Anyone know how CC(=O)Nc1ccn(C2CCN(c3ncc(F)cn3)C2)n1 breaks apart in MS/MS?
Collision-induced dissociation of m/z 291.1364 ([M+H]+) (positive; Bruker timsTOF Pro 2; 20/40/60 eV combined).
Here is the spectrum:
intense (>30%): 166.0782 [C8H9FN3+],291.1368 [C13H16FN6O+]
moderate (5-30%): 78.0342 [C5H4N+],97.0202 [C4H2FN2+],124.0311 [C5H3FN3+],126.0468 [C5H5FN3+],151.0545,164.0626 [C8H7FN3+],273.1258 [C13H14FN6+]
faint (<5%): 108.0563,114.0468 [C4H5FN3+],137.0517 [C7H6FN2+],150.0470 [C7H5FN3+],249.1258 [C11H14FN6+]
